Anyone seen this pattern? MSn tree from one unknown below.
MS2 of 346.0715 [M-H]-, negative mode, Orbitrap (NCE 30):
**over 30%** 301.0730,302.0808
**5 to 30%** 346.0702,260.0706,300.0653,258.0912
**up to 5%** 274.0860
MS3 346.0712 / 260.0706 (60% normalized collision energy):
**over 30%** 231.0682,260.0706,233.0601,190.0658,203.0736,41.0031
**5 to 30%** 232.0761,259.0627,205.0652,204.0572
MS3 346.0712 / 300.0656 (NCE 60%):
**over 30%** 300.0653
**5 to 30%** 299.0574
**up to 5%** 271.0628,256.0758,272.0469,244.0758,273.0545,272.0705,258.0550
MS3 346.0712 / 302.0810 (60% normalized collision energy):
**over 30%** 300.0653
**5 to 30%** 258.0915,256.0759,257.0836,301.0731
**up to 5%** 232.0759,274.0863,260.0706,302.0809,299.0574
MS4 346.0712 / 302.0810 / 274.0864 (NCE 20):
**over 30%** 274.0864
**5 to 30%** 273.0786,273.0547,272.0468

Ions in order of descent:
C20H12NO5-, minus CH2O2 gives C19H10NO3-
C20H12NO5-, minus CO2 gives C19H12NO3-, minus CO gives C18H12NO2-
FORMULA: C20H13NO5
CLASS: 1-benzopyrans
SMILES: c1c(O)ccc2c1Oc1cc(O)ccc1C21OC(=O)c2ccc(N)cc21
NAME: 6-Aminofluorescein
